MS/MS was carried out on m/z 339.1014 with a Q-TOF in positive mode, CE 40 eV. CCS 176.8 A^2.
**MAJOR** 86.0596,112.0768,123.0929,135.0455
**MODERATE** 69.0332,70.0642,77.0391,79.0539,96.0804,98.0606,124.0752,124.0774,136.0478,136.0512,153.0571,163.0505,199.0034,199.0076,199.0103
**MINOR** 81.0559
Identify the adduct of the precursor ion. [M+H]+. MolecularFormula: C15H18N2O5S. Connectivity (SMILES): C1CC(=O)N(C2CN(S(=O)(=O)c3ccc(C(=O)O)c(C)c3)C2)C1. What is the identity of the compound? 2-methyl-4-{[3-(2-oxopyrrolidin-1-yl)azetidin-1-yl]sulfonyl}benzoic acid.
